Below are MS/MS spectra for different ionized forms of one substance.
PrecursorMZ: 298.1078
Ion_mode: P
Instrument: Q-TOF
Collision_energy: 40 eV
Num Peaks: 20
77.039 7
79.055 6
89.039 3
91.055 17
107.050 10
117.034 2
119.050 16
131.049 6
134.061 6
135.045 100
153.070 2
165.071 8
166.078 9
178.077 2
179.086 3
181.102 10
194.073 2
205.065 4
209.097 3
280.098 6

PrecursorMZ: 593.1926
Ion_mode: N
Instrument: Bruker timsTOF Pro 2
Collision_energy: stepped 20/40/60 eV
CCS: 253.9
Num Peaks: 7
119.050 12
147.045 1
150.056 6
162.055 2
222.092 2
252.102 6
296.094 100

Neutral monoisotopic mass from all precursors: 297.1005 from 298.1078 as [M+H]+; 297.0999 from 593.1926 as [2M-H]-.
1. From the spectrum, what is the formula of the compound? C17H15NO4
2. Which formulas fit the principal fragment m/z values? from the [M+H]+ precursor, 135.045 C8H7O2+; 119.050 C8H7O+; 107.050 C7H7O+; 91.055 C7H7+; 77.039 C6H5+
3. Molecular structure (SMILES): O=C(O)c1cccc(CNC(=O)C2COc3ccccc32)c1
